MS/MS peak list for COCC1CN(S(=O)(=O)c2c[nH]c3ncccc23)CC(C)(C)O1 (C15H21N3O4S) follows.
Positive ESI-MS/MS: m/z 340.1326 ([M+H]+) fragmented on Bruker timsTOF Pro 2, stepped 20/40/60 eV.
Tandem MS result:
{"mz": [84.0811,91.0417,92.0495,100.0765,117.0451,118.0529,119.0605,133.0400,135.0556,158.1183,159.1257,160.1338,176.1280,181.0073,183.0167,340.1336], "ab": [0.175,0.092,0.061,0.041,0.088,0.597,0.322,0.315,0.223,0.163,0.153,0.193,0.029,0.214,0.089,1.000]}
CCS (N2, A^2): 186.6
